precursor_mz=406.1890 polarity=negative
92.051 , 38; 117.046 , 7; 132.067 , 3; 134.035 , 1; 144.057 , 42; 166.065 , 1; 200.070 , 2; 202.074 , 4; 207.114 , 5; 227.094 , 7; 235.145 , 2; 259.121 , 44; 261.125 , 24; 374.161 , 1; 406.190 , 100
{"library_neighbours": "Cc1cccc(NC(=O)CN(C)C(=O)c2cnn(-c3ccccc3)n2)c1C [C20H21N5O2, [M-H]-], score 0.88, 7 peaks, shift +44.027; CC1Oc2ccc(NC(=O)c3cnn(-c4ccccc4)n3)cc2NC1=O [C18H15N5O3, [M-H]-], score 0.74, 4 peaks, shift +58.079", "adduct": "[M-H]-", "formula": "C22H25N5O3", "precursor_ion": "C22H24N5O3-", "fragments": "261.125 C14H17N2O3-; 259.121 C13H15N4O2-; 144.057 C8H6N3-", "rdbe": "13", "groups": "amide, methoxy, benzene ring", "name": "N-(2,3-dimethylphenyl)-2-[N-(2-methoxyethyl)-1-(2-phenyl-2H-1,2,3-triazol-4-yl)formamido]acetamide", "smiles": "O=C(CN(CCOC)C(=O)c1cnn(-c2ccccc2)n1)Nc1cccc(C)c1C", "instrument": "Bruker timsTOF Pro 2", "collision_energy": "20 eV", "ccs": "204.8"}
